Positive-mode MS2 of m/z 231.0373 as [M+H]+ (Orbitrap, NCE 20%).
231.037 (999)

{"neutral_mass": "230.0303", "formula": "C9H5F3N2O2", "precursor_ion": "C9H6F3N2O2+"}
